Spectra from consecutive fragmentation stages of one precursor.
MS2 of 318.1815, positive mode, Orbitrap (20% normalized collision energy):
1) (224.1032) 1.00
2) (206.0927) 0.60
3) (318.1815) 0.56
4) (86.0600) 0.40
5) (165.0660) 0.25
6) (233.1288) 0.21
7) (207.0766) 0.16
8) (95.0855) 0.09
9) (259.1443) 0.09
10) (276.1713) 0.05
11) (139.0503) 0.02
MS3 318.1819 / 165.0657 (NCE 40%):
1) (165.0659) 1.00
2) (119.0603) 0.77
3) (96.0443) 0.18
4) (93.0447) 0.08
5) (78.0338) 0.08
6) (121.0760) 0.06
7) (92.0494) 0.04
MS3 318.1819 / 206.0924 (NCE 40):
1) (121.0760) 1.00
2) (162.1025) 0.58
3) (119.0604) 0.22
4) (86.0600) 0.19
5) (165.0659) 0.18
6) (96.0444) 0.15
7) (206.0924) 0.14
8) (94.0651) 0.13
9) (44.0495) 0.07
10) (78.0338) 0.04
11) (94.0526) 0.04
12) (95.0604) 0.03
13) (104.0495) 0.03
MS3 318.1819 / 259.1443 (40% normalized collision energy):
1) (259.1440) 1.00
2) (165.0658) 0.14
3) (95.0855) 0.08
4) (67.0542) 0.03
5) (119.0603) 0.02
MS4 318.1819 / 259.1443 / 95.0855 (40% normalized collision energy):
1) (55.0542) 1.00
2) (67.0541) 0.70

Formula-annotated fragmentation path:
C17H24N3O3+, minus C9H15NO gives C8H9N2O2+
C17H24N3O3+, minus C7H12O gives C10H12N3O2+
C17H24N3O3+, minus C2H5NO gives C15H19N2O2+, minus C8H8N2O2 gives C7H11+
Q: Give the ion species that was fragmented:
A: [M+H]+
Q: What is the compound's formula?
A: C17H23N3O3
Q: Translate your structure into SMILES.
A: CC(=O)N1CCN(c2cccc(C(=O)O)n2)CC12CCCCC2
